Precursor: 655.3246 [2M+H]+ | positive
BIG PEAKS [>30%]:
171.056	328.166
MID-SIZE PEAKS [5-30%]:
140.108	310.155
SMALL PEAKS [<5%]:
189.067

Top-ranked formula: C18H21N3O3. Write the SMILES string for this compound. O=C(O)CCC1CCCCN1C(=O)c1cccc(-n2cccn2)c1. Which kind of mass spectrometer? Bruker timsTOF Pro 2. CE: 40 eV. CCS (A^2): 243.4.
